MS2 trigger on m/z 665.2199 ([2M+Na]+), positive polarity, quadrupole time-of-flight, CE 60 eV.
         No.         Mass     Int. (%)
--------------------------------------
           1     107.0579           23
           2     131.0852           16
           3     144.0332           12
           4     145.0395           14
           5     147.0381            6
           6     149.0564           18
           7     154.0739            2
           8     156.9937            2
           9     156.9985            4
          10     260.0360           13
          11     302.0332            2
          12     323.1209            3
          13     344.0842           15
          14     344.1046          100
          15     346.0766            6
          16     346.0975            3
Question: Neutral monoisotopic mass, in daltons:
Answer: 321.1147
Question: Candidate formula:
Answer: C15H19N3O3S
Question: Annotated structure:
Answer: CC(C)c1nnc(NS(=O)(=O)c2ccc3c(c2)CCCC3)o1
